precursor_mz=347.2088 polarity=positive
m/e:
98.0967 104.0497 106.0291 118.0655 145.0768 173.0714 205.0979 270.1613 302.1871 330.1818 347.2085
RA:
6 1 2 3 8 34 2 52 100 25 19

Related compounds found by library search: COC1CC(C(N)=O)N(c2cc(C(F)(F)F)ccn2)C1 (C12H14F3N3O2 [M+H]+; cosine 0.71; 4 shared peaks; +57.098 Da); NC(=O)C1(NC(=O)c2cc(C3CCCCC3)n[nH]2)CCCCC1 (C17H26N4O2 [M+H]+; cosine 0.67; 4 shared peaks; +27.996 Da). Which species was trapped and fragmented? [M+H]+. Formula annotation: C18H26N4O3. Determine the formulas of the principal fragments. 302.1871 C17H24N3O2+; 270.1613 C16H20N3O+; 173.0714 C10H9N2O+. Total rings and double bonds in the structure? 8. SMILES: COC1CC(C(N)=O)N(c2ccc(C(=O)N3CCC(C)CC3)cn2)C1. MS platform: Bruker timsTOF Pro 2. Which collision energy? 20/40/60 eV combined. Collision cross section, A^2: 190.5.
